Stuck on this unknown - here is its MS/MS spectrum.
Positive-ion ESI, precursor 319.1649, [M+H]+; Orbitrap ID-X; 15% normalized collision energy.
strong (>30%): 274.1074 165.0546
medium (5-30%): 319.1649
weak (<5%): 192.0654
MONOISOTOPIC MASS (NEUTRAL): 318.1580. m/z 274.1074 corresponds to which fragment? C15H16NO4+. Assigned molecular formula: C17H22N2O4. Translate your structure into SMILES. CN(C)C(CNC(=O)c1cc(OC)cc(OC)c1)c1ccco1.
